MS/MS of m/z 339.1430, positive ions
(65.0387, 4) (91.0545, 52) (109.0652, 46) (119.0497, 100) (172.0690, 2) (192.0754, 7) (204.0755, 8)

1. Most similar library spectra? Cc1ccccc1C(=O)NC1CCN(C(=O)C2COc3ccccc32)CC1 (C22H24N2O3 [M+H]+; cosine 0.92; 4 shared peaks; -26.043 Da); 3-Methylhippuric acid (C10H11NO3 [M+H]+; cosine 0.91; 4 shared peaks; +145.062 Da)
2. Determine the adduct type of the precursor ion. [M+H]+
3. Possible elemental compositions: C16H17F3N4O (+0.8 ppm), C15H24F2O4S (-1.8 ppm), C13H19ClN8O (-3.9 ppm); 29 CHNOPSFCl formulas within 5 ppm
4. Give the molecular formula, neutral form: C16H17F3N4O
5. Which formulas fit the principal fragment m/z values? 119.0497 C8H7O+, 91.0545 C7H7+
6. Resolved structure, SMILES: Cc1cccc(C(=O)NCc2nnc3n2CCC(C(F)(F)F)C3)c1
7. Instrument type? Orbitrap ID-X
8. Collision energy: 60% (normalized)
